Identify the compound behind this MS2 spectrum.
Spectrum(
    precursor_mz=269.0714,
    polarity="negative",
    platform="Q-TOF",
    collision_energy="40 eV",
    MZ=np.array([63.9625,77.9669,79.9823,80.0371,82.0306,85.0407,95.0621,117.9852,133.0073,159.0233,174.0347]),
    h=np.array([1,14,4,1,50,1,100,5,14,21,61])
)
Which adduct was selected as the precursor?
[M-H]-
Enter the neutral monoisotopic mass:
270.0787
So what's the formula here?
C10H14N4O3S
Substructures:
sulfonamide; pyrazole
Suggested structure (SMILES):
Cc1ncoc1CNS(=O)(=O)c1cn(C)nc1C
